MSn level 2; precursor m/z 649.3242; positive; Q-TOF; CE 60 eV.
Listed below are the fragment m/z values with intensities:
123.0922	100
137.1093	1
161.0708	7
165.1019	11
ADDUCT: [2M+H]+
NEUTRAL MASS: 324.1586
FORMULA: C18H20N4O2
RDBE: 11
SMILES: Cc1[nH]nc(C)c1C(C)Cc1nc(-c2ccc3c(c2)CCO3)no1
NAME: 3-(2,3-dihydro-1-benzofuran-5-yl)-5-[2-(3,5-dimethyl-1H-pyrazol-4-yl)propyl]-1,2,4-oxadiazole
